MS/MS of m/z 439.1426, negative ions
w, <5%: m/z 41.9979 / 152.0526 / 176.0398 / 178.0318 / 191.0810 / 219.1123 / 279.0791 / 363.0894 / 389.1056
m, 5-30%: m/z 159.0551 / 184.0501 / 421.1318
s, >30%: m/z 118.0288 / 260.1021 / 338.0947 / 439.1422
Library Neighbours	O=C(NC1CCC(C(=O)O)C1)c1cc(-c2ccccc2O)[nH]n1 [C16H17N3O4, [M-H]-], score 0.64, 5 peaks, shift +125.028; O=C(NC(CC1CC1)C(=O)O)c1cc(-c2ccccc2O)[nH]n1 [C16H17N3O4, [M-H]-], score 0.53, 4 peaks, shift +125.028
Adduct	[M-H]-
Formula	C22H24N4O4S
Fragments	421.1318 C22H21N4O3S-; 184.0501 C10H6N3O-
Smiles	c1(NC(=O)c2cc(-c3ccccc3O)n[nH]2)sc2c(c1C(=O)NCCOC)CCCC2
Instrument	Orbitrap ID-X
Collision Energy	NCE 20/30/60 merged
